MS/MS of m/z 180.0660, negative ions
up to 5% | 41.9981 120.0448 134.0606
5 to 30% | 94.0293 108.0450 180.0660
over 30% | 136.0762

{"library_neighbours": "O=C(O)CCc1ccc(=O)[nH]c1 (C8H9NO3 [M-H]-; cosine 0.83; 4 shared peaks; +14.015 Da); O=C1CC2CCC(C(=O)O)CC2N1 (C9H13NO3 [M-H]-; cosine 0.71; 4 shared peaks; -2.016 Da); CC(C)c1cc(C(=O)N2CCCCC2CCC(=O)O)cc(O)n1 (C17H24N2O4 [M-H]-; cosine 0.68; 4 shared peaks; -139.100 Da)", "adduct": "[M-H]-", "neutral_mass": "181.0739", "candidate_formulas": "C4H12ClN5O (+1.3 ppm), C7H13F2NS (-2.2 ppm), C9H11NO3 (-3.4 ppm)", "formula": "C9H11NO3", "fragments": "136.0762 C8H10NO-; 108.0450 C6H6NO-; 94.0293 C5H4NO-", "neutral_losses": "CO2 (carbon dioxide) to 136.0762", "rdbe": "5", "groups": "carboxylic acid, pyridine", "smiles": "OC(=O)c1ccc(C(C)C)[nH]c1=O", "instrument": "Orbitrap ID-X", "collision_energy": "NCE 30"}
